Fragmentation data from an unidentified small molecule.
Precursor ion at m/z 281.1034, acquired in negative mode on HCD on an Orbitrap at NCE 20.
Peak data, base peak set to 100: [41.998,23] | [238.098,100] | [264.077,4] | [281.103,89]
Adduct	[M-H]-
Formula	C15H14N4O2
Smiles	CC(=C1C(=O)Nc2ccc(NC(N)=O)cc21)c1ccc[nH]1
